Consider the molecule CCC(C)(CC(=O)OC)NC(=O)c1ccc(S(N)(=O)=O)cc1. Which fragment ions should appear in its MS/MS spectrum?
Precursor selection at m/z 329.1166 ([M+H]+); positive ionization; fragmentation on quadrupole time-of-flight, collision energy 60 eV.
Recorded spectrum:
strong (>30%): 75.023 [C6H3+] 77.039 [C6H5+] 97.065 [C6H9O+] 120.045 [C7H6NO+] 121.029 [C7H5O2+] 184.008 [C7H6NO3S+]
medium (5-30%): 87.080 [C5H11O+] 105.034 [C7H5O+]
